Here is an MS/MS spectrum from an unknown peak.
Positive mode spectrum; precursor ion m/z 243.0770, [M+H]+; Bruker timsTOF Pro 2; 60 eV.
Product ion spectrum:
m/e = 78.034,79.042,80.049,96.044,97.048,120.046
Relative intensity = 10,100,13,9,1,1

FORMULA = C13H10N2O3
RDBE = 10
GROUPS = carboxylic acid; amide; benzene ring; pyridine
SMILES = O=C(O)c1ccc(NC(=O)c2ccncc2)cc1
NAME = 4-(pyridine-4-amido)benzoic acid
